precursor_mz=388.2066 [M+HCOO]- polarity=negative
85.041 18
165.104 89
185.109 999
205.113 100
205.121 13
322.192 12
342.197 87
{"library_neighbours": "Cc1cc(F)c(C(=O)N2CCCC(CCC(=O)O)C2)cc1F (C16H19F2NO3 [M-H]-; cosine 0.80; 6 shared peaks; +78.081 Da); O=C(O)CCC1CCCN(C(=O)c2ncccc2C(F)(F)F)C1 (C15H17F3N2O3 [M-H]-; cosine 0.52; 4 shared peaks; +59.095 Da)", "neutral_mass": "343.2071", "formula": "C17H27F2N3O2", "precursor_ion": "C18H28F2N3O4-", "fragments": "342.197 C17H26F2N3O2-, 185.109 C9H14FN2O-", "smiles": "CC(NC(=O)NC1CC(=O)N2CCCCC12)C1CCC(F)(F)CC1", "instrument": "Bruker timsTOF Pro 2", "collision_energy": "40 eV", "ccs": "195.9"}
